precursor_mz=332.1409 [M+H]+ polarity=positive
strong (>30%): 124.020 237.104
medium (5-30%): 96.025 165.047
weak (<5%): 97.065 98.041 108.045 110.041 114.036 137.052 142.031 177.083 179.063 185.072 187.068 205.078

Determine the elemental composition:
C17H18FN3O3
Interpreted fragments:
237.104 C12H14FN2O2+, 124.020 C6H3FNO+, 96.025 C5H3FN+
Which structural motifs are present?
amide; methoxy; pyridine; pyrrolidine; aryl fluoride
Structural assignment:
COC1CC(COc2cccnc2)N(C(=O)c2ncccc2F)C1
Instrument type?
Bruker timsTOF Pro 2
Which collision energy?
40 eV
CCS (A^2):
174.7
